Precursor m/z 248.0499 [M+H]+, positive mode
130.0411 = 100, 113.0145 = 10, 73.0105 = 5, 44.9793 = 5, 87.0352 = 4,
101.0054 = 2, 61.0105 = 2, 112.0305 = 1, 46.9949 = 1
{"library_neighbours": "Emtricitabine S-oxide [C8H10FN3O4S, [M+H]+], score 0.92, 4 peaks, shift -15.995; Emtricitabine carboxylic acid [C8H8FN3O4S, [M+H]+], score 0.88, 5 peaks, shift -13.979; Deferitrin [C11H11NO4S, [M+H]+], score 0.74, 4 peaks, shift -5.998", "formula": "C8H10FN3O3S", "precursor_ion": "C8H11FN3O3S+", "fragments": "130.0411 C4H5FN3O+; 113.0145 C4H2FN2O+; 73.0105 C3H5S+", "class": "Nucleoside and nucleotide analogues / 3-thia pyrimidine nucleosides", "name": "Emtricitabine", "smiles": "Nc1nc(=O)n(C2CSC(CO)O2)cc1F", "instrument": "Orbitrap ID-X", "collision_energy": "NCE 15/20/60 merged"}
